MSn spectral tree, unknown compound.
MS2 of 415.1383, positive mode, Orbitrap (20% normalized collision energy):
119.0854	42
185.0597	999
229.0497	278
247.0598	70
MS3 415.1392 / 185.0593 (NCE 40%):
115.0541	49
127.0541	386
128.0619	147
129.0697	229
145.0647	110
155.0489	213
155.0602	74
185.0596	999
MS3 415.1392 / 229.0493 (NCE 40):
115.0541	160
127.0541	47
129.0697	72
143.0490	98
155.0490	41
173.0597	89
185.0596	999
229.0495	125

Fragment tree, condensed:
C22H23O8+, minus C10H14O6 gives C12H9O2+
C22H23O8+, minus C9H14O4 gives C13H9O4+
1. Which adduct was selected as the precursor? [M+H]+
2. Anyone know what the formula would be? C22H22O8
3. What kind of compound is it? Lignan lactones / Podophyllotoxins
4. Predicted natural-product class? Shikimates and Phenylpropanoids; Lignans
5. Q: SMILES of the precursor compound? COc1cc(C2c3cc4c(cc3C(O)C3COC(=O)C23)OCO4)cc(OC)c1OC
6. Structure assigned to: (-)-epipodophyllotoxin
